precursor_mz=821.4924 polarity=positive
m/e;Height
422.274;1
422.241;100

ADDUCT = [2M+Na]+
FORMULA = C23H33N3O3
FRAGMENTS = 422.241 C23H33N3NaO3+
INSTRUMENT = Bruker timsTOF Pro 2
COLLISION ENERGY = 40 eV
CCS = 287.8
